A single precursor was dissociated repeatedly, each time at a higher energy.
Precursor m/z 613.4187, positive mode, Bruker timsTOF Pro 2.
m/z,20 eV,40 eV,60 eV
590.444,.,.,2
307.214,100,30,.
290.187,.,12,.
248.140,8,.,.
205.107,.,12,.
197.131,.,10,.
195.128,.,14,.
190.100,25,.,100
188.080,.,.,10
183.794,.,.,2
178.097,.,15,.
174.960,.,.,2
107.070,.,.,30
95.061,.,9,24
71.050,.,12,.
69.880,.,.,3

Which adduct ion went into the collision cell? [2M+H]+. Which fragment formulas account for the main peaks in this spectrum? 307.214 C16H27N4O2+, 290.187 C16H24N3O2+, 205.107 C10H13N4O+, 178.097 C9H12N3O+, 95.061 C5H7N2+, 71.050 C4H7O+. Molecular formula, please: C16H26N4O2. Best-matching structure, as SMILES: CC(C)OC1CC(NC2CCC(=O)NC2c2ccnn2C)C1. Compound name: (5R,6R)-6-(1-methyl-1H-pyrazol-5-yl)-5-{[3-(propan-2-yloxy)cyclobutyl]amino}piperidin-2-one.
